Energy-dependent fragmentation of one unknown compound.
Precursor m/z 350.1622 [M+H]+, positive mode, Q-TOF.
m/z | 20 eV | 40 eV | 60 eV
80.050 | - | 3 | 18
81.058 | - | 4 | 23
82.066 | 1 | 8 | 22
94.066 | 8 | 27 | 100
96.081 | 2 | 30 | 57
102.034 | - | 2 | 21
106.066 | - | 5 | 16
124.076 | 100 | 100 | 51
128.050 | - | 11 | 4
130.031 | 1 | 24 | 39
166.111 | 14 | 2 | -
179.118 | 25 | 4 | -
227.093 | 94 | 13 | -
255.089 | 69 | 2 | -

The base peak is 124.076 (C7H10NO+) when the collision energy is low and 94.066 (C6H8N+) when it is high.
FRAGMENTS: 255.089 C13H11N4O2+, 227.093 C12H11N4O+, 179.118 C10H15N2O+, 130.031 C8H4NO+, 124.076 C7H10NO+, 106.066 C7H8N+, 102.034 C7H4N+, 96.081 C6H10N+
FORMULA: C19H19N5O2
SMILES: Cn1cccc1C1COCCN1Cc1nnc(-c2ccc(C#N)cc2)o1
